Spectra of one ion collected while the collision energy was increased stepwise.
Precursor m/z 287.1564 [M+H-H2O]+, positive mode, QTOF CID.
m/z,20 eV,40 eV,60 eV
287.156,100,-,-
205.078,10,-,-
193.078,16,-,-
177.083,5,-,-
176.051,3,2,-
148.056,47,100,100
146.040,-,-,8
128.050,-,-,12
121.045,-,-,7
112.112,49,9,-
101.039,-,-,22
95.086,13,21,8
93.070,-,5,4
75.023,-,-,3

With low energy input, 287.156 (C17H20FN2O+) is the prominent product ion; with high energy input, 148.056 (C9H7FN+) is.
FRAGMENTS: 205.078 C11H10FN2O+; 193.078 C10H10FN2O+; 148.056 C9H7FN+; 128.050 C9H6N+; 112.112 C7H14N+; 101.039 C8H5+; 95.086 C7H11+
FORMULA: C17H21FN2O2
SMILES: O=C(Cc1c[nH]c2ccc(F)cc12)NCC1(O)CCCCC1
